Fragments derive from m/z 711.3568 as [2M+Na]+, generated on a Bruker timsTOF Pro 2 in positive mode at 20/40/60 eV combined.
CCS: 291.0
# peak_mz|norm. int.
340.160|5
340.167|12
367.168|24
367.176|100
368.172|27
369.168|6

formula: C18H24N4O3
